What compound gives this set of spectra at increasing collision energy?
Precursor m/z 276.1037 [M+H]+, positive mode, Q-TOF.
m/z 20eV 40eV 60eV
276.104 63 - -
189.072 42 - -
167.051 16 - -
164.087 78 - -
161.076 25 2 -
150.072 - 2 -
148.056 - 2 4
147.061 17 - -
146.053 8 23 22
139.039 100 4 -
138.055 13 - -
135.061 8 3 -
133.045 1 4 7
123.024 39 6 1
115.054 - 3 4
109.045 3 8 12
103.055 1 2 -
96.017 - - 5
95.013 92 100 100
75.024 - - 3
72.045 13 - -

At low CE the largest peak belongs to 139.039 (C7H7O3+); by high CE, 95.013 (C5H3O2+) is largest.
{"fragments": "164.087 C10H11FN+; 147.061 C10H8F+; 146.053 C10H7F+; 139.039 C7H7O3+; 138.055 C7H8NO2+; 123.024 C7H4FO+; 109.045 C7H6F+; 95.013 C5H3O2+", "formula": "C15H14FNO3", "smiles": "O=C(c1ccco1)N1CCOC(c2ccc(F)cc2)C1"}
